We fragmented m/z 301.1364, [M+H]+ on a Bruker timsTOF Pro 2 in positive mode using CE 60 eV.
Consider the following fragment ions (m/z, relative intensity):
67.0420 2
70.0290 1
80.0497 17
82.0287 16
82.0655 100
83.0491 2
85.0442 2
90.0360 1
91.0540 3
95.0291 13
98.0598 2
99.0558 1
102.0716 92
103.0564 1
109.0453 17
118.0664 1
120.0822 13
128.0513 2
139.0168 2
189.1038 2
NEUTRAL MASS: 300.1285
FRAGMENTS: 109.0453 C7H6F+, 102.0716 C5H9FN+, 82.0655 C5H8N+, 82.0287 C4H4NO+, 80.0497 C5H6N+
FORMULA: C14H18F2N2O3
SMILES: O=C(NCCOc1cccc(F)c1)N1CC(F)CC1CO
